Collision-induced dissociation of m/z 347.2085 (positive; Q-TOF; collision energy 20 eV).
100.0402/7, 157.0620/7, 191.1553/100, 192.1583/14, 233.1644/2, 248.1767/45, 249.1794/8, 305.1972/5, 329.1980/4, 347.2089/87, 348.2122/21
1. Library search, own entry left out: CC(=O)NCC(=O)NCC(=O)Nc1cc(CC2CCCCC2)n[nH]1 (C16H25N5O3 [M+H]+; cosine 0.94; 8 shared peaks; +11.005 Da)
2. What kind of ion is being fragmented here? [M+H]+
3. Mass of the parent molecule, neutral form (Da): 346.2005
4. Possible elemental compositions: C15H27FN4O4 (-1.2 ppm), C18H26N4O3 (+2.1 ppm), C12H28F2N4O5 (-4.5 ppm), C15H27F5N2O (-9.0 ppm), C23H26N2O (-9.5 ppm); 28 CHNOPSFCl formulas within 10 ppm
5. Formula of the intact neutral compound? C18H26N4O3
6. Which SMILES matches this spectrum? CC(=O)NCC(=O)NCC(=O)Nc1cccc(N2CCCCCC2)c1
